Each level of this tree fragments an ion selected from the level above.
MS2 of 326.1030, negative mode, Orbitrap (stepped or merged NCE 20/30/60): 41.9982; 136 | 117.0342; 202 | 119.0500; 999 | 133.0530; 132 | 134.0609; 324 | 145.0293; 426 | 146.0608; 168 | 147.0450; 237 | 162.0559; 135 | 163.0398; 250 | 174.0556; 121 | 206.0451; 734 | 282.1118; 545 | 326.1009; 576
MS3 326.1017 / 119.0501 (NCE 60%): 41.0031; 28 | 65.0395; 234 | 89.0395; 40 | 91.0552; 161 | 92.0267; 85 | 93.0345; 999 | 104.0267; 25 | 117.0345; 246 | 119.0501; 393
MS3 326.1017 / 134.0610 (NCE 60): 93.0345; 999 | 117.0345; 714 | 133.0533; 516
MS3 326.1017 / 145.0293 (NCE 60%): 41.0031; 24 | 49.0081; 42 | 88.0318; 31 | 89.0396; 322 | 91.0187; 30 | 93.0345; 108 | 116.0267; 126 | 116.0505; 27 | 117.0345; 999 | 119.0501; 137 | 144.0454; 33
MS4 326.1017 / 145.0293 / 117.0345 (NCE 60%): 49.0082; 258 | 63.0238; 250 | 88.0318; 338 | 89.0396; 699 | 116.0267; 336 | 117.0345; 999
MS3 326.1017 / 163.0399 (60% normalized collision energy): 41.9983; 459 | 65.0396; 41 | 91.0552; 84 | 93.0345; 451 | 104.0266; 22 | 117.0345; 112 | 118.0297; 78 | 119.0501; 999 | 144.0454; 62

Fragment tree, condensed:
C18H16NO5-, minus C10H9NO4 gives C8H7O-
C18H16NO5-, minus C10H8O4 gives C8H8NO-
C18H16NO5-, minus C9H11NO3 gives C9H5O2-, minus CO gives C8H5O-
C18H16NO5-, minus C9H9NO2 gives C9H7O3-
ADDUCT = [M-H]-
FORMULA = C18H17NO5
CLASS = Carboxylic acids and derivatives / Amino acids, peptides, and analogues
NAME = (2S)-3-(4-hydroxyphenyl)-2-[3-(4-hydroxyphenyl)prop-2-enamido]propanoic acid
SMILES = O=C(C=Cc1ccc(O)cc1)NC(Cc1ccc(O)cc1)C(=O)O
